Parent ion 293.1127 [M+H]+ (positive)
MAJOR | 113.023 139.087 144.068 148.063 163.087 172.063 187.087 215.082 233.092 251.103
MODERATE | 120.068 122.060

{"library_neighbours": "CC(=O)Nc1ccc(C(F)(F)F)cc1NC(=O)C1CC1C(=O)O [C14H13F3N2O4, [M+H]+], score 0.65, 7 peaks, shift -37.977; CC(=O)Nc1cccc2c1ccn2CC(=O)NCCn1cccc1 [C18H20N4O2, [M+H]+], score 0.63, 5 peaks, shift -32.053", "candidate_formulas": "C17H21ClS (+0.6 ppm), C14H16N2O5 (-1.7 ppm), C10H12F4N6 (-1.8 ppm); 18 CHNOPSFCl formulas within 5 ppm", "formula": "C14H16N2O5", "precursor_ion": "C14H17N2O5+", "rdbe": "8", "smiles": "COc1ccc(NC(C)=O)c(NC(=O)C2CC2C(=O)O)c1", "instrument": "Orbitrap ID-X, MSn scans merged into one pseudo-MS2", "collision_energy": "NCE 15/20/40/60 merged"}
